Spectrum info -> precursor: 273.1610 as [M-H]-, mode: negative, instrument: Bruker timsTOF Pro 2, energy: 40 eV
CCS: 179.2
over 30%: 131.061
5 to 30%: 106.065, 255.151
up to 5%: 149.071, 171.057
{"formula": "C16H22N2O2", "rdbe": "7", "smiles": "Cc1cccc(NC(=O)CC(C)(C)C2CC2)c1C(N)=O"}
